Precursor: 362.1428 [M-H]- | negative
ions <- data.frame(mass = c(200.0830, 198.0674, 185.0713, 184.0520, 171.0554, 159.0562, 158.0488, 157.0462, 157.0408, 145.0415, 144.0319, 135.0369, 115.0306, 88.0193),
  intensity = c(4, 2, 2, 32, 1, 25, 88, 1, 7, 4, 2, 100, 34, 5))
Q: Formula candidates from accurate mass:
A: C20H18FN5O (+1.5 ppm), C16H23F2NO6 (+2.0 ppm), C23H17N5 (+4.6 ppm), C17H22FN5OS (-7.8 ppm), C10H22N9O4P (-8.7 ppm); 70 CHNOPSFCl formulas within 10 ppm
Q: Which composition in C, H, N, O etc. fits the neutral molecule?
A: C20H18FN5O
Q: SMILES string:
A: N#Cc1c(F)cccc1N1CCN(Cc2nc3ccccc3c(=O)[nH]2)CC1
Q: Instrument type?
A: Bruker timsTOF Pro 2
Q: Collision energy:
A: 60 eV
Q: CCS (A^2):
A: 185.3
